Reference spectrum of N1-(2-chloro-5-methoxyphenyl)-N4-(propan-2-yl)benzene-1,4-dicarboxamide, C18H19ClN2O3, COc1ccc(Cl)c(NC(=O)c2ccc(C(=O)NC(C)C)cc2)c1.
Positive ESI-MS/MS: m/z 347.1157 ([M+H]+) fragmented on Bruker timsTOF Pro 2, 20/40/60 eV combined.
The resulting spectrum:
Big peaks (30-100%): m/z 148.0398 [C8H6NO2+] 305.0694 [C15H14ClN2O3+] 347.1161 [C18H20ClN2O3+]
Mid-size peaks (5-30%): m/z 77.0389 [C6H5+] 103.0182 [C7H3O+] 104.0257 105.0339 [C7H5O+] 120.0447 [C7H6NO+] 129.0107 [C6H6ClO+] 156.0211 [C7H7ClNO+] 190.0866 [C11H12NO2+] 225.0788 288.0432 [C15H11ClNO3+]
Small peaks (0-5%): m/z 75.0237 [C6H3+] 210.0553 [C13H8NO2+] 237.0662 [C14H9N2O2+]
CCS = 194.1
